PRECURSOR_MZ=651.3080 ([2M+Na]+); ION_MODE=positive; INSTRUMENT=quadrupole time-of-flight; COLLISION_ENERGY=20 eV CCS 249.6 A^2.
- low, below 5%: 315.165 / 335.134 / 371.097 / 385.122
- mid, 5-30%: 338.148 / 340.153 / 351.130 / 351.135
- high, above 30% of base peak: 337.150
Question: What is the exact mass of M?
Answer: 314.1606
Question: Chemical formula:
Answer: C16H21F3N2O
Question: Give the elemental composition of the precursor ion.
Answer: C32H42F6N4NaO2+
